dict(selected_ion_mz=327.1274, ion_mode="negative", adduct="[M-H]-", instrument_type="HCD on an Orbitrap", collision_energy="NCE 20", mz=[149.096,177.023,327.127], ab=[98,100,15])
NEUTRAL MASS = 328.1358
FORMULA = C17H20N4OS
SMILES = Cc1ccc(C(C)C)c(OCCSc2ncnc3nc[nH]c23)c1
